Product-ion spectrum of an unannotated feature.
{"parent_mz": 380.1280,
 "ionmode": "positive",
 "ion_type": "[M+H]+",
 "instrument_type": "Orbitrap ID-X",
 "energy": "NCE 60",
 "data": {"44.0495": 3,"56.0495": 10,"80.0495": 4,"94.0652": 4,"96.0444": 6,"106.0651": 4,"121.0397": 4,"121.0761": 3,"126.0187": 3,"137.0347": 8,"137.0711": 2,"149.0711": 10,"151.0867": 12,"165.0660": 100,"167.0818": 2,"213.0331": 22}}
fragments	213.0331 C8H9N2O3S+; 151.0867 C8H11N2O+; 149.0711 C8H9N2O+; 121.0397 C6H5N2O+; 106.0651 C7H8N+; 94.0652 C6H8N+; 80.0495 C5H6N+; 56.0495 C3H6N+
formula	C17H21N3O5S
rdbe	9
smiles	COc1ccccc1OCCNS(=O)(=O)c1cc2n(c1)CCCNC2=O
